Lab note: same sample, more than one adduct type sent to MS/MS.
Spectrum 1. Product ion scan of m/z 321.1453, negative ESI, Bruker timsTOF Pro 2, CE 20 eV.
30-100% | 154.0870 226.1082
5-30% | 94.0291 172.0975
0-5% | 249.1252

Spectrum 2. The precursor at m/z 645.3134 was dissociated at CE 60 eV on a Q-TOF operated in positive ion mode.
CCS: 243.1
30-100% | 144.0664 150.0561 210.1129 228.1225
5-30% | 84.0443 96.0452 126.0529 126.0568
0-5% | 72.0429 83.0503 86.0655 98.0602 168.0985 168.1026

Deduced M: 322.1526 from 321.1453 as [M-H]-; 322.1531 from 645.3134 as [2M+H]+.
formula	C16H22N2O5
fragments	from the [M-H]- precursor, 226.1082 C11H16NO4-, 172.0975 C8H14NO3-, 154.0870 C8H12NO2-, 94.0291 C5H4NO-
smiles	O1CCC(N(CCC(=O)O)C(=O)CCn2ccccc2=O)CC1
name	3-[N-(oxan-4-yl)-3-(2-oxo-1,2-dihydropyridin-1-yl)propanamido]propanoic acid
